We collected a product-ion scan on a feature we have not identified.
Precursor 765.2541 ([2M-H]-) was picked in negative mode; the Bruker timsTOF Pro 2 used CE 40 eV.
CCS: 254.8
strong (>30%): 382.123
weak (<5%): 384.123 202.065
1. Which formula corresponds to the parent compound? C20H21N3O3S
2. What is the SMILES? c1c(CSc2nnc(C3CC3)n2C2CC2)c2cc(CC)c(O)cc2oc1=O
